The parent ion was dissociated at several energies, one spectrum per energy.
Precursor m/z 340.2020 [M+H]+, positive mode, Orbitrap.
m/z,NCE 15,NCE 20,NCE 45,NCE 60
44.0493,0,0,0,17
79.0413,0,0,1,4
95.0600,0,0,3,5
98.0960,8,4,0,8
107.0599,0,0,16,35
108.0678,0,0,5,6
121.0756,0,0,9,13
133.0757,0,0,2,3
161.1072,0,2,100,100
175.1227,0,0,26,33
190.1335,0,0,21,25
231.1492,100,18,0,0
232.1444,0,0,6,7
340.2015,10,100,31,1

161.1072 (C10H13N2+) becomes the base peak at high energy, while 231.1492 (C14H19N2O+) holds that role at low energy.
Proposed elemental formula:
C20H25N3O2
Connectivity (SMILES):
Cc1ccccc1OCC(=O)NCC1CCN(c2ccncc2)CC1
